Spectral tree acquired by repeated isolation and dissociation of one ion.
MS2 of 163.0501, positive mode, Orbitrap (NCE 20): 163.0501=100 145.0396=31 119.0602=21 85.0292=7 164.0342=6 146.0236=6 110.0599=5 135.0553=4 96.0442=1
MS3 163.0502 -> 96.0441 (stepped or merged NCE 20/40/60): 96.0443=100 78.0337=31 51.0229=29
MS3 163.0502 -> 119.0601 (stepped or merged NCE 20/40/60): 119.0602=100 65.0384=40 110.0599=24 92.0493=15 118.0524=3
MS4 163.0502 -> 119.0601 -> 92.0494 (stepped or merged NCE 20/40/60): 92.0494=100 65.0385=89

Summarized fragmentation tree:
C8H7N2O2+ -(CO2)-> C7H7N2+ -(CHN)-> C6H6N+
adduct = [M+H]+
formula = C8H6N2O2
smiles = O=C(O)c1cnn2ccccc12
